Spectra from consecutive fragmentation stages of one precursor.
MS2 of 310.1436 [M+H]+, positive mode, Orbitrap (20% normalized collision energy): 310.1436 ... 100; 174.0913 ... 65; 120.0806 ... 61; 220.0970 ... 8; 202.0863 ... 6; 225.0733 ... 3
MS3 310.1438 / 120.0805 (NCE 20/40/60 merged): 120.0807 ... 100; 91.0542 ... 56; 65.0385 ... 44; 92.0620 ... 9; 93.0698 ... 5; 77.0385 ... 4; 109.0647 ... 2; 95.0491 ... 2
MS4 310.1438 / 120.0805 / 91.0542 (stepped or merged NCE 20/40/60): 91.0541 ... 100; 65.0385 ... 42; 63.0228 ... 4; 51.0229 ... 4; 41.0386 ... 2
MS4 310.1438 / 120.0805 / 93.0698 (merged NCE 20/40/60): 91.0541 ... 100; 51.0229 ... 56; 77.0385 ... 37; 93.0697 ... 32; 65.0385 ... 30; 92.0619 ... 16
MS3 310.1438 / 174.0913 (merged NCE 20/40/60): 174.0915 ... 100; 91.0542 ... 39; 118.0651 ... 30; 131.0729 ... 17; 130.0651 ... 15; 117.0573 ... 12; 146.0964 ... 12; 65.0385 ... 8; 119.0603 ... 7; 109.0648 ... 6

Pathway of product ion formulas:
C19H20NO3+, minus C11H10O3 gives C8H10N+, minus CH3N gives C7H7+
C19H20NO3+, minus C11H10O3 gives C8H10N+, minus CHN gives C7H9+
C19H20NO3+, minus C8H8O2 gives C11H12NO+
1. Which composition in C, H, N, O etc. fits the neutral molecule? C19H19NO3
2. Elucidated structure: Cc1ccc(OC(=O)C2CC(=O)N(c3ccc(C)cc3)C2)cc1
